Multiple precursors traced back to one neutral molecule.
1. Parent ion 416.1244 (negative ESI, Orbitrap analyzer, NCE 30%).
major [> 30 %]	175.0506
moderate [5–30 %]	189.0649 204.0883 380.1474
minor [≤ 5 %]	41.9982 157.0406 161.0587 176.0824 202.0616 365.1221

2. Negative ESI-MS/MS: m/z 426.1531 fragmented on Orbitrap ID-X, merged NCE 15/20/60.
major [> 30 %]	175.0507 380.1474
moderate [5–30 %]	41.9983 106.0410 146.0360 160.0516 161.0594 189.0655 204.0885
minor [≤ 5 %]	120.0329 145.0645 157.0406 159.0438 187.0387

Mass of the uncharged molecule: 381.1550 from 416.1244 as [M+Cl]-, 381.1549 from 426.1531 as [M+HCOO]-.
1. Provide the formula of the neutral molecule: C18H19N7O3
2. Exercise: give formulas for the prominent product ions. from the [M+Cl]- precursor, 380.1474 C18H18N7O3-; 204.0883 C9H10N5O-
3. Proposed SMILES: COc1ccc(NC(=O)NCc2cccc(C(N)=O)c2)cc1-n1nnnc1C
